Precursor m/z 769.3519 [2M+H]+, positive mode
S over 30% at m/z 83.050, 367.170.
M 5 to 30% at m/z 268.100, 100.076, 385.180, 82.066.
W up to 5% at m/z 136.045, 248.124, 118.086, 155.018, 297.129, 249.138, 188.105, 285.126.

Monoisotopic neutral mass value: 384.1719. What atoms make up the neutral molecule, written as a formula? C18H28N2O5S. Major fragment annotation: 268.100 C13H18NO3S+; 100.076 C5H10NO+; 83.050 C5H7O+; 82.066 C5H8N+. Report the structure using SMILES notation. CCN(CC)S(=O)(=O)c1ccc(CCC(=O)NCC2(O)CCOC2)cc1. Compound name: 3-[4-(diethylsulfamoyl)phenyl]-N-[(3-hydroxyoxolan-3-yl)methyl]propanamide. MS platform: Bruker timsTOF Pro 2. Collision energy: 60 eV. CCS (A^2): 261.1.
